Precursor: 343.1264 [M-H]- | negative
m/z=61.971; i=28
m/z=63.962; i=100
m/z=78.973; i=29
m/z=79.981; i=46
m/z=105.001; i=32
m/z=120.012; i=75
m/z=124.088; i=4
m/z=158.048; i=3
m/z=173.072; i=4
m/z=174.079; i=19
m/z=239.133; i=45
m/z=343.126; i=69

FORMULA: C14H24N4O2S2
SMILES: CC(C)(C)c1nnc(N2CCCC(NS(=O)(=O)C3CC3)C2)s1
INSTRUMENT: Orbitrap ID-X, MSn scans merged into one pseudo-MS2
COLLISION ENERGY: merged NCE 20/40/45/60
